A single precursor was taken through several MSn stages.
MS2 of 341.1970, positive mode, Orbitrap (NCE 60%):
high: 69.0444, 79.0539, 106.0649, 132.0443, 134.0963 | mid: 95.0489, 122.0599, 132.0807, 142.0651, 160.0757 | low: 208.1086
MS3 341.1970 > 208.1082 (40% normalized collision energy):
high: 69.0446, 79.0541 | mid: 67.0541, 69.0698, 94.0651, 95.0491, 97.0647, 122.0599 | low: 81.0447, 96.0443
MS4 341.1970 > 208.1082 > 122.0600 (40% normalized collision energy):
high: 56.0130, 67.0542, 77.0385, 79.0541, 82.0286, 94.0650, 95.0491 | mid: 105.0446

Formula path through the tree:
C19H25N4O2+ -(C9H11N)-> C10H14N3O2+ -(C3H6N2O)-> C7H8NO+
1. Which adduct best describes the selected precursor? [M+H]+
2. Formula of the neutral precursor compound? C19H24N4O2
3. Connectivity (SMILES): O=C(NC1CC(Cn2cccn2)CC1O)N1CCCc2ccccc21
